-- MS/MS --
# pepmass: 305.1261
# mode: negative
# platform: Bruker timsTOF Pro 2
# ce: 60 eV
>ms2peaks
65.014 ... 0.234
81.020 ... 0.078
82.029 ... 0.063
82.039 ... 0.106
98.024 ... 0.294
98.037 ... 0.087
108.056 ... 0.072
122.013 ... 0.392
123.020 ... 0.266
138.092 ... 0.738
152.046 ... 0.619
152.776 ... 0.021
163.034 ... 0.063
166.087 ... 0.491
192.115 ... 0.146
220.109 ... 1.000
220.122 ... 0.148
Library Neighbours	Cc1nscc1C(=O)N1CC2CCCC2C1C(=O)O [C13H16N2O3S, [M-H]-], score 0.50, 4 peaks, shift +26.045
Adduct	[M-H]-
Candidate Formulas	C14H18N4O4 (+1.9 ppm), C10H22F3N2O3P (+4.5 ppm), C12H17F3N4O2 (+9.9 ppm); 29 CHNOPSFCl formulas within 10 ppm
Formula	C14H18N4O4
Smiles	O=C(O)c1cc(NC(=O)C2CC(=O)N(C3CCCC3)C2)[nH]n1
